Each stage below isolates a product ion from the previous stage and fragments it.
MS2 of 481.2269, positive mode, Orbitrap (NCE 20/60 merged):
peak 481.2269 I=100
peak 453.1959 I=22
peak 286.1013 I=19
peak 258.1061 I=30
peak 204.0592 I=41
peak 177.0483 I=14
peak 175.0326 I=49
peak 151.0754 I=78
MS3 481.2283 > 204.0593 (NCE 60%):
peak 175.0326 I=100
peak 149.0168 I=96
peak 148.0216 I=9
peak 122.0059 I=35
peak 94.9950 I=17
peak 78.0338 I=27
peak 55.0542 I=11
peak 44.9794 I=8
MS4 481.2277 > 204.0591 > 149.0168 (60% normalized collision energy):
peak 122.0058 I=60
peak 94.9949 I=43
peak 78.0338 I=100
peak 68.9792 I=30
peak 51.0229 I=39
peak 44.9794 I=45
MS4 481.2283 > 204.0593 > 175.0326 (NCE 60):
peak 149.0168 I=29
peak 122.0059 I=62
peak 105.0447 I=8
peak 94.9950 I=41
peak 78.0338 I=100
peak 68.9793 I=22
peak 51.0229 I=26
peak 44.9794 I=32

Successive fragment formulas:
C26H33N4O3S+ -(C16H23NO3)-> C10H10N3S+ -(C3H5N)-> C7H5N2S+
C26H33N4O3S+ -(C16H23NO3)-> C10H10N3S+ -(CH3N)-> C9H7N2S+
{"adduct": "[M+H]+", "formula": "C26H32N4O3S", "name": "1-{2-CYCLOBUTYL-5-METHYLTHIENO[3,4-D]PYRIMIDIN-4-YL}-N-[(3,5-DIMETHOXYPHENYL)METHYL]PIPERIDINE-4-CARBOXAMIDE", "smiles": "N1(c2nc(C3CCC3)nc3csc(C)c23)CCC(C(=O)NCc2cc(OC)cc(OC)c2)CC1"}
